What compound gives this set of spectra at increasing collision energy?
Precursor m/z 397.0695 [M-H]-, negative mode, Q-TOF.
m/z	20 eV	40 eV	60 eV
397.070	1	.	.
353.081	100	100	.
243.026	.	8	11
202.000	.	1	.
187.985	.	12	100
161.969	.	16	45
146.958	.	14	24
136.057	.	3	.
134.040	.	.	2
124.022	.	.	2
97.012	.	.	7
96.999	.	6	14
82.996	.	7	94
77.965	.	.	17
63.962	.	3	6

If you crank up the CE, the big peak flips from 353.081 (C16H18FN2O2S2-) to 187.985 (C6H6NO2S2-).
Elemental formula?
C17H19FN2O4S2
Structure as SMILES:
O=C(O)C(c1ccc(F)cc1)N1CCC(NS(=O)(=O)c2cccs2)CC1
